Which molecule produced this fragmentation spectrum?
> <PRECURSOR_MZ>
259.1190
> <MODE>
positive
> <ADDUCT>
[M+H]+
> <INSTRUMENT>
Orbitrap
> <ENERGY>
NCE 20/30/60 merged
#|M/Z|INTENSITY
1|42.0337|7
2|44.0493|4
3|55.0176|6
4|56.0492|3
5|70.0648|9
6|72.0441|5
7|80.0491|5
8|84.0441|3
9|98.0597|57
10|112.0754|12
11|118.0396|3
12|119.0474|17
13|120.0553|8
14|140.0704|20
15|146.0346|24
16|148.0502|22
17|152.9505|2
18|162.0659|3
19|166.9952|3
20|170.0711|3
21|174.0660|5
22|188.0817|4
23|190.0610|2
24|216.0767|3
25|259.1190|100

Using [M+H]+, the arithmetic 259.1190 - 1.0073 gives 258.1117 Da for M.
Only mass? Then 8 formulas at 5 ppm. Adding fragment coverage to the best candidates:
C13H14N4O2 +0.2 ppm, 98%
C10H18ClF3N2 +2.6 ppm, 12%
C8H17F3N4S -3.4 ppm, 12%
C8H15ClN8 +3.5 ppm, 47%
C10H15FN4O3 -4.2 ppm, 69%
Consensus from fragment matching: C13H14N4O2 (+0.2 ppm error, RDBE 9).
Subformula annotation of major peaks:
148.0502 C7H6N3O+, loss of C6H9NO
146.0346 C7H4N3O+, loss of C6H11NO
140.0704 C7H10NO2+, loss of C6H5N3
119.0474 C6H5N3+, loss of C7H10NO2
98.0597 C5H8NO+, loss of C8H7N3O
Cleavage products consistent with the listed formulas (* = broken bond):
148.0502 *C(=O)c1cnn2ccncc12
146.0346 *C(=O)c1cnn2ccncc12
140.0704 *C(=O)N1CCOCC12CC2
119.0474 *c1cnn2ccncc12
Confirmed: c1cncc2c(C(=O)N3CCOCC34CC4)cnn12 (C13H14N4O2).
